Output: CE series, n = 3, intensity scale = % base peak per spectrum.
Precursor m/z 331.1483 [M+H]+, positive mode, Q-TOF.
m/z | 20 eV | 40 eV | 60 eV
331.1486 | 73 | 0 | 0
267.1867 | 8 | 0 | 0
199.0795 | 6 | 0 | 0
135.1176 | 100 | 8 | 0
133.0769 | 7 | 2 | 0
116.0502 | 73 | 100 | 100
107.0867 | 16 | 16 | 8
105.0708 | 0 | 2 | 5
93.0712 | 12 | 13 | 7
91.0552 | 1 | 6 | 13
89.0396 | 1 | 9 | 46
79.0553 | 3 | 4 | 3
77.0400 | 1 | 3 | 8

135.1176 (C10H15+) dominates at low energy and 116.0502 (C8H6N+) at high energy.
Fragments: 135.1176 C10H15+; 116.0502 C8H6N+; 107.0867 C8H11+; 93.0712 C7H9+; 91.0552 C7H7+; 89.0396 C7H5+
Formula: C18H22N2O2S
Smiles: CC1(C)C2CCC13CS(=O)(=O)N(Cc1cccc(C#N)c1)C3C2
Name: 3-{[(1S,5R,7R)-10,10-dimethyl-3,3-dioxo-3lambda6-thia-4-azatricyclo[5.2.1.0,1,5]decan-4-yl]methyl}benzonitrile
